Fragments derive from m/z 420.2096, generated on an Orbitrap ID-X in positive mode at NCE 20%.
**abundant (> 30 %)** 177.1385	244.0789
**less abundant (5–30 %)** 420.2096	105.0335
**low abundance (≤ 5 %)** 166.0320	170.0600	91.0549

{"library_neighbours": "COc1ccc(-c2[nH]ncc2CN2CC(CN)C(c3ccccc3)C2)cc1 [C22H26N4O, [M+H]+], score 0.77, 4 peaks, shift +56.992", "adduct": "[M+H]+", "candidate_formulas": "C25H29N3OS (-1.9 ppm), C14H34FN5O4S2 (-3.1 ppm), C19H34ClN3O3S (+3.3 ppm); 54 CHNOPSFCl formulas within 5 ppm", "formula": "C25H29N3OS", "fragments": "244.0789 C14H14NOS+; 177.1385 C11H17N2+; 105.0335 C7H5O+", "name": "N-{3-[(4-benzylpiperazin-1-yl)methyl]-5-ethylthiophen-2-yl}benzamide", "smiles": "CCc1cc(CN2CCN(Cc3ccccc3)CC2)c(NC(=O)c2ccccc2)s1"}
